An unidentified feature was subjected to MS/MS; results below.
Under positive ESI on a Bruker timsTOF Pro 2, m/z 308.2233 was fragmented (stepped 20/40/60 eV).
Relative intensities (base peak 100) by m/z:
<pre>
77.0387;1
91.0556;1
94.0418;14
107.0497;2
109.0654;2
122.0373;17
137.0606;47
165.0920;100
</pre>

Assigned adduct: [M+H]+. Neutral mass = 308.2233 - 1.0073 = 307.2160 Da.
Candidate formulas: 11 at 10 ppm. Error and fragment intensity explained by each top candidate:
C11H29N7OS +1.9 ppm, 89%
C18H29NO3 +4.2 ppm, 100%
C13H30ClN5O +7.0 ppm, 97%
We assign C18H29NO3, which fits the MS/MS peaks best (+4.2 ppm; RDBE = 5).
Explaining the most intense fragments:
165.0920 C10H13O2+, loss of C8H17NO
137.0606 C8H9O2+, loss of C10H21NO
122.0373 C7H6O2+, loss of C11H24NO
94.0418 C6H6O+, loss of C12H24NO2
All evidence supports C18H29NO3 with the connectivity CCOc1cc(CNCC2CCOC2C(C)C)ccc1OC.
